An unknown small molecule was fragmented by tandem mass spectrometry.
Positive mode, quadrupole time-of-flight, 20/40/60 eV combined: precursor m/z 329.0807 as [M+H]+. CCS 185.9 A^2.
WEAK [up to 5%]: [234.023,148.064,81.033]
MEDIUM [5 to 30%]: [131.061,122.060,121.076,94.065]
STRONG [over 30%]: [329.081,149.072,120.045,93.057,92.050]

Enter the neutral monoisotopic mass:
328.0727
Identify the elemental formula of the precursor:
C16H14ClN4O2+
Major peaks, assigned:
149.072 C8H9N2O+; 120.045 C7H6NO+; 93.057 C6H7N+
Give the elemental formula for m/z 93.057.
C6H7N+
Anyone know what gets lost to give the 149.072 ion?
C8H5ClN2O
Which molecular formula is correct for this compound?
C16H13ClN4O2
Degrees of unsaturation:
12
Identify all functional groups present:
amide; benzene ring; pyridine; aryl chloride
Proposed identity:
N-{[3-(3-chlorophenyl)-1,2,4-oxadiazol-5-yl]methyl}-6-methylpyridine-3-carboxamide
What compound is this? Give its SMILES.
c1nc(C)ccc1C(=O)NCc1nc(-c2cccc(Cl)c2)no1
